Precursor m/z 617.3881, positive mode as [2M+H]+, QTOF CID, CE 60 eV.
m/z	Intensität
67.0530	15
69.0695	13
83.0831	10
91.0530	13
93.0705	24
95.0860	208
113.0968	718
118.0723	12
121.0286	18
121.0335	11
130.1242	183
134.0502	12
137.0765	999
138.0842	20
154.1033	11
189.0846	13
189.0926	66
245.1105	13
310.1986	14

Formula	C17H25FN2O2
Smiles	Cc1cc(CNC(=O)NC(C)C2CCOCC2)cc(C)c1F
